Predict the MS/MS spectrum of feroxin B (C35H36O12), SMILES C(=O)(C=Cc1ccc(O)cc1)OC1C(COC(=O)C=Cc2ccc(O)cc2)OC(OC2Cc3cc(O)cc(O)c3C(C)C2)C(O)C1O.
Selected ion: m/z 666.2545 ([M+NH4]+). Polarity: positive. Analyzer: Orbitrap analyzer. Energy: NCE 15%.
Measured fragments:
strong (>30%): 147.044
medium (5-30%): 273.076 455.134
weak (<5%): 165.055 291.087
